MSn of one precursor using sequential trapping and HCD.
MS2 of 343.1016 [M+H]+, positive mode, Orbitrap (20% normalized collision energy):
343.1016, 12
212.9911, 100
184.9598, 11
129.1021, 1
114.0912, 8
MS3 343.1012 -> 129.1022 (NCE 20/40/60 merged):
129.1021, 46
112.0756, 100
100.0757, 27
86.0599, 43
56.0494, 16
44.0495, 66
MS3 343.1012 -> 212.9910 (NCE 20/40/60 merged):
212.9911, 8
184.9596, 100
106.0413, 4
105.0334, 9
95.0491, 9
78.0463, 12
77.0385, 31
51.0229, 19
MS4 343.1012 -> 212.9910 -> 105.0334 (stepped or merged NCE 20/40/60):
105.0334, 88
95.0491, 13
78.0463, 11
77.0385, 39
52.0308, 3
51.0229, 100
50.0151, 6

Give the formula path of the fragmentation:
C15H24BrN2O2+ -(C9H11BrO)-> C6H13N2O+
C15H24BrN2O2+ -(C6H14N2O)-> C9H10BrO+
Q: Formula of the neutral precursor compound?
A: C15H23BrN2O2
Q: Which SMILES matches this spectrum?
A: C(CN1CCOCC1)NCc1ccc(OCC)c(Br)c1
